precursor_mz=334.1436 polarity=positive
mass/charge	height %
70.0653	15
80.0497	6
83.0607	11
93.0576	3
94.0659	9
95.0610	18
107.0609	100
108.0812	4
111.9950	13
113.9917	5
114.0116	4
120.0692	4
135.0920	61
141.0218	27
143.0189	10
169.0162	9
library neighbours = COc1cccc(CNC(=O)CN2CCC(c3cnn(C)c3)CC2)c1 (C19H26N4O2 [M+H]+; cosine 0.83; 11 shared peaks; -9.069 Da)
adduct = [M+H]+
formula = C16H20ClN5O
fragments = 141.0218 C6H6ClN2+; 135.0920 C8H11N2+; 107.0609 C6H7N2+; 95.0610 C5H7N2+; 70.0653 C4H8N+
rdbe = 9
name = N-(5-chloropyridin-2-yl)-2-[4-(1-methyl-1H-pyrazol-4-yl)piperidin-1-yl]acetamide
smiles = Cn1cc(C2CCN(CC(=O)Nc3ccc(Cl)cn3)CC2)cn1
instrument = Bruker timsTOF Pro 2
collision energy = 60 eV
ccs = 186.7
